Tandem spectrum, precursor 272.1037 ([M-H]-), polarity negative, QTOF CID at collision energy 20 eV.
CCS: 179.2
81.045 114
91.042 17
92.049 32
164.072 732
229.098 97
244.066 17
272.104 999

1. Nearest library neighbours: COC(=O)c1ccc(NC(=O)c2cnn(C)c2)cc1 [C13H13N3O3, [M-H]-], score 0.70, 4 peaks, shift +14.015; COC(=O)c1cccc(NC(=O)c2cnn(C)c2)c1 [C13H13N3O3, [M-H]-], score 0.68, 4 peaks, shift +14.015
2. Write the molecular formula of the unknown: C14H15N3O3
3. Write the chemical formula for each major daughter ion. 164.072 C9H10NO2-; 92.049 C6H6N-; 81.045 C4H5N2-
4. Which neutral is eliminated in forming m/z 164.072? C5H4N2O
5. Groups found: ester, amide, benzene ring, pyrazole
6. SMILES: CCOC(=O)c1ccc(NC(=O)c2cnn(C)c2)cc1
